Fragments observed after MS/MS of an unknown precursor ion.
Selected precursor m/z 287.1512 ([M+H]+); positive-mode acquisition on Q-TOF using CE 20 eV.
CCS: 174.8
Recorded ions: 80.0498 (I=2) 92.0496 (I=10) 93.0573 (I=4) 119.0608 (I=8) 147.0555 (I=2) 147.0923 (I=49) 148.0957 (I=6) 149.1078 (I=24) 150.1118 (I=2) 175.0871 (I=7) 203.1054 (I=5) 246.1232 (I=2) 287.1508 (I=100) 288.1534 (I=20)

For [M+H]+ the neutral molecule weighs 287.1512 - 1.0073 = 286.1439.
A 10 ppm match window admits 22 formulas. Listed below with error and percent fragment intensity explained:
C12H19FN4O3 -0.7 ppm, 75%
C15H18N4O2 +3.3 ppm, 84%
C10H19ClN8 +6.3 ppm, 76%
C8H15FN10O +8.7 ppm, 79%
Best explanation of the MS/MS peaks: C15H18N4O2 (+3.3 ppm, RDBE 9).
What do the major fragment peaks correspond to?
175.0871 C10H11N2O+, loss of C5H8N2O
149.1078 C9H13N2+, loss of C6H6N2O2
147.0923 C9H11N2+, loss of C6H8N2O2
119.0608 C7H7N2+, loss of C8H12N2O2
93.0573 C6H7N+, loss of C9H12N3O2
92.0496 C6H6N+, loss of C9H13N3O2
Confirmed: Cc1noc(C)c1NC(=O)N(Cc1ccncc1)C1CC1 (C15H18N4O2).
